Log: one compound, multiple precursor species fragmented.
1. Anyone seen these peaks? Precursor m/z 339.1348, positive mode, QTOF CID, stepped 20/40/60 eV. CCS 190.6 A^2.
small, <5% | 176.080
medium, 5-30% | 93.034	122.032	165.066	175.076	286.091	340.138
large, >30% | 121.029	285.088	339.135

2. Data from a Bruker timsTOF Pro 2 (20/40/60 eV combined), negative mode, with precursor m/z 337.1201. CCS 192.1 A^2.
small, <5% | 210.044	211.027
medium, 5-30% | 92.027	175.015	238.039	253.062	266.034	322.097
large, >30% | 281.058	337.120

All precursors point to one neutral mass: 338.1275 from 339.1348 as [M+H]+, 338.1274 from 337.1201 as [M-H]-.
formula: C19H18N2O4
fragments: from the [M-H]- precursor, 281.058 C15H9N2O4-, 266.034 C14H6N2O4-, 253.062 C14H9N2O3-, 238.039 C13H6N2O3-, 175.015 C8H3N2O3-
smiles: Cn1c(=O)oc2cc(NC(=O)c3ccc(OCC4CC4)cc3)ccc21
